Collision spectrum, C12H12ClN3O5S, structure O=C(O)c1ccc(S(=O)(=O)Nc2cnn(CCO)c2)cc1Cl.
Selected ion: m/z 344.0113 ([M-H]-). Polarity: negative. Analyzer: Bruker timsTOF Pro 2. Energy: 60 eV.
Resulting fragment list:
tall (> 30 %) at m/z 111.001 [C6H4Cl-] 174.963 [C6H4ClO2S-].
medium (5–30 %) at m/z 126.995 [C6H4ClO-].
short (≤ 5 %) at m/z 75.023 [C6H3-] 94.995 138.985 [C6H3O2S-] 267.996 [C10H7ClN3O2S-].
CCS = 163.8
